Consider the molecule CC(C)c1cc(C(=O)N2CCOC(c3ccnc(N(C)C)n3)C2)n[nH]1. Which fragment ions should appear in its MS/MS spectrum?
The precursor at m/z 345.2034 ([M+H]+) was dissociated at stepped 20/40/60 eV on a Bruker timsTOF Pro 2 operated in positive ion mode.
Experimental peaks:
345.204 100 C17H25N6O2+
209.140 9 C10H17N4O+
180.114 53 C9H14N3O+
166.098 8 C8H12N3O+
138.103 7 C7H12N3+
137.072 74 C7H9N2O+
136.087 24 C7H10N3+
122.048 7
